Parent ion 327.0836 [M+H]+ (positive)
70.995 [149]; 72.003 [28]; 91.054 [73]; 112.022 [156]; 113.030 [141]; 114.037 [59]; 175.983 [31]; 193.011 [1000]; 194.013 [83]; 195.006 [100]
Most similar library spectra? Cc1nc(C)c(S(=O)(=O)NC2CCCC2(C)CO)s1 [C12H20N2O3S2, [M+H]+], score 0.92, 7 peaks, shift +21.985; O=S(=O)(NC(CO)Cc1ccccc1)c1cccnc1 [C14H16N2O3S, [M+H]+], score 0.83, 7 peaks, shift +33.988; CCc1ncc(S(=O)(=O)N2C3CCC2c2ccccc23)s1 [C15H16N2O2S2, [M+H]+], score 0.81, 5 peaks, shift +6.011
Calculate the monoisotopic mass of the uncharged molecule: 326.0759
What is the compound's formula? C14H18N2O3S2
What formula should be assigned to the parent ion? C14H19N2O3S2+
Determine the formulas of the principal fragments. 175.983 C5H6NO2S2+, 114.037 C5H8NS+, 113.030 C5H7NS+, 112.022 C5H6NS+, 91.054 C7H7+
Substructure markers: 91.054 = benzyl/tropylium
IHD? 7
Identify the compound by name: N-[(2R)-1-hydroxy-3-phenylpropan-2-yl]-2,4-dimethyl-1,3-thiazole-5-sulfonamide
In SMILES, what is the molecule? Cc1nc(C)c(S(=O)(=O)NC(CO)Cc2ccccc2)s1
Instrument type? Bruker timsTOF Pro 2
CE: 40 eV
CCS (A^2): 167.0
